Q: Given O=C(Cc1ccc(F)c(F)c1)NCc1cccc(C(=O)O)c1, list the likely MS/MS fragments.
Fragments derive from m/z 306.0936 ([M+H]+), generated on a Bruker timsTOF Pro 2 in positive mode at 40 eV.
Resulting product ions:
77.0386 (10, C6H5+), 79.0541 (8, C6H7+), 106.0654 (8, C7H8N+), 107.0495 (10, C7H7O+), 127.0354 (13, C7H5F2+), 134.0606 (9, C8H8NO+), 135.0445 (100, C8H7O2+), 196.0696 (4), 197.0758 (6), 215.0675 (6), 217.0828 (19), 288.0828 (6, C16H12F2NO2+)
CCS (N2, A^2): 171.6
